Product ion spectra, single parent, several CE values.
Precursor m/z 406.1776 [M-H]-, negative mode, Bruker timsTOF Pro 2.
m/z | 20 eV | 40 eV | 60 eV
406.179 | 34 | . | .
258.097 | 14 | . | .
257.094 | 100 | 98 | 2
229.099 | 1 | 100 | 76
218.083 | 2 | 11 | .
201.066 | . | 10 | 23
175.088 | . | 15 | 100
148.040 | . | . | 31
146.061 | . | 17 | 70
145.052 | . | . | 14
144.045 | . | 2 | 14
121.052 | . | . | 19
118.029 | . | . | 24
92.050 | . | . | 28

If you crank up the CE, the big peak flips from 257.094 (C14H13N2O3-) to 175.088 (C10H11N2O-).
Annotate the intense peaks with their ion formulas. 257.094 C14H13N2O3-; 229.099 C13H13N2O2-; 218.083 C12H12NO3-; 201.066 C11H9N2O2-; 175.088 C10H11N2O-; 148.040 C8H6NO2-; 146.061 C9H8NO-; 144.045 C9H6NO-
Identify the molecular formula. C23H25N3O4
Please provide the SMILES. COc1ccc(C)cc1N1CC(C(=O)Nc2cccc(C(=O)NC3CC3)c2)CC1=O
